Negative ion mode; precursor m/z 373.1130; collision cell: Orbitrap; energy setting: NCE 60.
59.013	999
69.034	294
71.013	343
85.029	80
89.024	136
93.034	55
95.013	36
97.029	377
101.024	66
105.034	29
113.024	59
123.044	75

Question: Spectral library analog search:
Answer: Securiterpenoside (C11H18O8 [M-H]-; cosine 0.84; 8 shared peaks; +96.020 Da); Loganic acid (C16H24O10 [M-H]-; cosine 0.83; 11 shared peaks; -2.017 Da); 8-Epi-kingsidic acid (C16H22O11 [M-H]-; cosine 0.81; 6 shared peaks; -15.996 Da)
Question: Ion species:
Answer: [M-H]-
Question: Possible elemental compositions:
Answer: C17H23FO6S (+0.9 ppm), C16H22O10 (-2.7 ppm), C15H21Cl2FN6 (+3.7 ppm); 62 CHNOPSFCl formulas within 5 ppm
Question: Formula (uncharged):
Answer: C16H22O10
Question: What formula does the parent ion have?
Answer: C16H21O10-
Question: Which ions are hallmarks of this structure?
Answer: 113.024 = hexuronic-acid or hexose ring fragment, 59.013 = acetate or sugar cross-ring ion
Question: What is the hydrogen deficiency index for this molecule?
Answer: 6
Question: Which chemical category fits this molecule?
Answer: Organic oxygen compounds / Organooxygen compounds
Question: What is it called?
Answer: Secologanic acid
Question: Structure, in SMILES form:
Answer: C=CC1C(OC2OC(CO)C(O)C(O)C2O)OC=C2C(=O)OC(O)CC21
Question: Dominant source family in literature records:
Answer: Rubiaceae
